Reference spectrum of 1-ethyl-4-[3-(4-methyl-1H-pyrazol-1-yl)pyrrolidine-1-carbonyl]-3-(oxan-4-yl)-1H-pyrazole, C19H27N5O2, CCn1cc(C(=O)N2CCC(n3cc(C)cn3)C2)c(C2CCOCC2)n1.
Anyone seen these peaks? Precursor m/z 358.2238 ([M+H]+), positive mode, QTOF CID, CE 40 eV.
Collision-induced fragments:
x <- c(161.1084, 163.0876, 179.1188, 151.1237, 207.1136, 133.0765, 189.1032, 135.0926, 137.0717, 165.1029, 106.0656, 109.0764, 151.0870, 146.0848, 135.0558, 147.0920, 123.0920, 177.1032, 137.1084, 132.0686)
intensity <- c(100, 50, 48, 29, 27, 26, 17, 15, 11, 8, 8, 8, 7, 6, 6, 5, 4, 4, 4, 4)
annotation <- c("C10H13N2+", "C9H11N2O+", "C10H15N2O+", "C9H15N2+", "C11H15N2O2+", "C8H9N2+", "C11H13N2O+", "C8H11N2+", "C7H9N2O+", "C9H13N2O+", "C7H8N+", "C6H9N2+", "C8H11N2O+", "C9H10N2+", "C7H7N2O+", "C9H11N2+", "C7H11N2+", "C10H13N2O+", "C8H13N2+", "C8H8N2+")
